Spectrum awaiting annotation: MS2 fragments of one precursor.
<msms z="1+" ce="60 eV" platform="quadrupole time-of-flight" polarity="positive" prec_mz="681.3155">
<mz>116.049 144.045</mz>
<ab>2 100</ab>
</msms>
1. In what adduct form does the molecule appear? [2M+H]+
2. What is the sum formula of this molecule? C18H20N4O3
3. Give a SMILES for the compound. CC(C)c1nnc(C2CN(C(=O)c3ccc4cc[nH]c4c3)CCO2)o1
